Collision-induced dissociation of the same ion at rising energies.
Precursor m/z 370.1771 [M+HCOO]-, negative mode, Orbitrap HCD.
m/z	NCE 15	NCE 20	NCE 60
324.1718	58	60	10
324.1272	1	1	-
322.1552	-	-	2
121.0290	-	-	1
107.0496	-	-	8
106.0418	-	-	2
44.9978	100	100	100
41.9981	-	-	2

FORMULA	C19H23N3O2
SMILES	Cc1ccc(O)cc1C(=O)N1CCCC2c3ncn(C)c3CCC21
